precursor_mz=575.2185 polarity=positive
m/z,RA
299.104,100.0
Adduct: [2M+Na]+
Neutral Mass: 276.1144
Formula: C11H20N2O4S
Instrument: Bruker timsTOF Pro 2
Collision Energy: 40 eV
Ccs: 227.7
